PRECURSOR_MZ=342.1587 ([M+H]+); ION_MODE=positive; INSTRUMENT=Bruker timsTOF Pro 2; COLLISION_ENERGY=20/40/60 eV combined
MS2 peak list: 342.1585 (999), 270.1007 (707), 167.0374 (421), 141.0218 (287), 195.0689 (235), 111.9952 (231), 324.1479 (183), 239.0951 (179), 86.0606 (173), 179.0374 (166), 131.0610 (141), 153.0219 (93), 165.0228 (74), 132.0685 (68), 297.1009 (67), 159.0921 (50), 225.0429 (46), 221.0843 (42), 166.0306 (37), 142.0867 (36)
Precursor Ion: C16H25ClN3O3+
Formula: C16H24ClN3O3
Groups: amide, pyridine, morpholine, aryl chloride
Smiles: CN(C)C(=O)COCC1CN(c2ccc(Cl)cn2)CC(C)(C)O1
